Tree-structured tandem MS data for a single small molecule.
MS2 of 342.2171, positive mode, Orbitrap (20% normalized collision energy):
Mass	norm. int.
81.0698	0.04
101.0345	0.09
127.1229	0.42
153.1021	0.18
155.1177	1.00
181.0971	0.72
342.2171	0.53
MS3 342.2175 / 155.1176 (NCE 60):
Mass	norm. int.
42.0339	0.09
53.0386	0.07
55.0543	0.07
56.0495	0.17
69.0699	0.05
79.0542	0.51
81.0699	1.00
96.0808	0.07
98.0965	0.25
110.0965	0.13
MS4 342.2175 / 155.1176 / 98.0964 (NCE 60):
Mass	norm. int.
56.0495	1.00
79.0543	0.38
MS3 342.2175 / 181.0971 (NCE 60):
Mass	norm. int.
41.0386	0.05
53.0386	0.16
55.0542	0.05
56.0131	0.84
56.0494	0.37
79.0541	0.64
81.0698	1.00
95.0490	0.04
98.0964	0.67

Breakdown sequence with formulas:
C20H28N3O2+, minus C12H13NO gives C8H15N2O+, minus C2H3NO gives C6H12N+
C20H28N3O2+, minus C11H15N gives C9H13N2O2+
So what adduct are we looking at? [M+H]+
Give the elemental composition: C20H27N3O2
SMILES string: CC1(CNC(=O)N2CC(=O)NC3CCCCC32)Cc2ccccc2C1
